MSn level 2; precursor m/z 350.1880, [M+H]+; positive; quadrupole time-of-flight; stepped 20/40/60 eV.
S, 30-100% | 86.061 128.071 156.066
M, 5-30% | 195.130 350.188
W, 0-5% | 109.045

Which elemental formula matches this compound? C18H24FN3O3
Please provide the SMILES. Fc1cccc(CN2CCN(C(=O)C3COCCN3C(C)=O)CC2)c1
